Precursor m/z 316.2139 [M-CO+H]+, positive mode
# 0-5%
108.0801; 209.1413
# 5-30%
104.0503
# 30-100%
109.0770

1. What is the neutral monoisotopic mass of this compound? 343.2008
2. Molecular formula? C18H25N5O2
3. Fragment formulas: 109.0770 C6H9N2+, 108.0801 C7H10N+, 104.0503 C7H6N+
4. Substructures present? amide; pyrazole
5. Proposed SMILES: CC1Cc2c(C(=O)N3Cc4cn[nH]c4CC(C)(C)C3)n[nH]c2C(C)O1
6. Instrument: Bruker timsTOF Pro 2
7. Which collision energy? stepped 20/40/60 eV
8. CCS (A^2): 172.9
